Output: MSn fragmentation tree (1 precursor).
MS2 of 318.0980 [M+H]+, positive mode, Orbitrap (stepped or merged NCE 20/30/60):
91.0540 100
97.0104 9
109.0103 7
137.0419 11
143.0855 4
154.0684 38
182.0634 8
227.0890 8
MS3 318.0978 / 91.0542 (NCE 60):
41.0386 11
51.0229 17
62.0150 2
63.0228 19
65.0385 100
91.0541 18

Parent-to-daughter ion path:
C17H20NOS2+, minus C10H13NOS2 gives C7H7+
Formula: C17H19NOS2
Smiles: O=C(CSCc1ccccc1)NCC1(c2ccsc2)CC1
